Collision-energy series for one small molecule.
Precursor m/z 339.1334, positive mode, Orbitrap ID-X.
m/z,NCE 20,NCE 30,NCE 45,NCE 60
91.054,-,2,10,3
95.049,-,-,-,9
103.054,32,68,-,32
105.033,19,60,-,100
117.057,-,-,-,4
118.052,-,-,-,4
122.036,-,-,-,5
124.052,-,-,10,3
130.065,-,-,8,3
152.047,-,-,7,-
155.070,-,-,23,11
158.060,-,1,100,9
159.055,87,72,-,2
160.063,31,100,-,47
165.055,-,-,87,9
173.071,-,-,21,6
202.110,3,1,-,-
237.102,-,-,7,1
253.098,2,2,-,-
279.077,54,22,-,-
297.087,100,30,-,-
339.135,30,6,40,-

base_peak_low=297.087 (C16H13N2O4+); base_peak_high=105.033 (C7H5O+)
- Ionization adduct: [M+H]+
- Molecular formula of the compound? C19H18N2O4
- What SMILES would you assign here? c1(-c2ccccc2)nnc(COc2ccc(C(=O)OCCC)cc2)o1
